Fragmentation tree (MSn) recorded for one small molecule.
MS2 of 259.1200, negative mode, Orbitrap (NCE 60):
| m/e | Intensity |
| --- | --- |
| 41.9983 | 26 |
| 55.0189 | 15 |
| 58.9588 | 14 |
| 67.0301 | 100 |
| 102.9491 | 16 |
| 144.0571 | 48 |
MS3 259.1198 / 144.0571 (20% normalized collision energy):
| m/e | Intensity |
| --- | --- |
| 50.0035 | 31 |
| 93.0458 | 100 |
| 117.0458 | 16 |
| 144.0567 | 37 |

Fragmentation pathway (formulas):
C13H15N4O2-, minus C5H9NO2 gives C8H6N3-
Precursor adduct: [M-H]-
Formula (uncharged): C13H16N4O2
Output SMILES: COC(C)C(=O)NCc1ccnc(-n2ccnc2)c1
